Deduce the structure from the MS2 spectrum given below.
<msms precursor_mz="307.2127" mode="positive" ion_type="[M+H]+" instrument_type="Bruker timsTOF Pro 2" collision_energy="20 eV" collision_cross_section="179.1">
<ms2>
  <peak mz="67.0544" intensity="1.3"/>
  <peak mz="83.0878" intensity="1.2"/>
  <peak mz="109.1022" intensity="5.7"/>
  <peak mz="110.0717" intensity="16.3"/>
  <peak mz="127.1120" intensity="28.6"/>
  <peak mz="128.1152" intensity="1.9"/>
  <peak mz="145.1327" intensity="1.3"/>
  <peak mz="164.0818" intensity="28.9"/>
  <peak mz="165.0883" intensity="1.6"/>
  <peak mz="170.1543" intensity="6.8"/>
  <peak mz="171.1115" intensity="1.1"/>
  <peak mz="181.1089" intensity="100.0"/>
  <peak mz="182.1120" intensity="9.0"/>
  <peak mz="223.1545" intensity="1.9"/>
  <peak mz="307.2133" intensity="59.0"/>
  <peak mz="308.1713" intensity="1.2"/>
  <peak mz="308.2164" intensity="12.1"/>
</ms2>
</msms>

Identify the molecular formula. C16H26N4O2. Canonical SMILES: CC(CC1CCOCC1)NC1CCN(c2cnn(C)c2)C1=O.
